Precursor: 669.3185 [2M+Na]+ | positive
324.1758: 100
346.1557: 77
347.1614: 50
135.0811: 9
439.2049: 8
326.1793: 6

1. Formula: C19H21N3O2
2. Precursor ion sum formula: C38H42N6NaO4+
3. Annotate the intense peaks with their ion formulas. 135.0811 C9H11O+
4. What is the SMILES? O=C(CC1CC2CCC1C2)Nc1ccc(Oc2cnccn2)cc1
5. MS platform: Bruker timsTOF Pro 2
6. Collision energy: 60 eV
7. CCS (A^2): 251.4
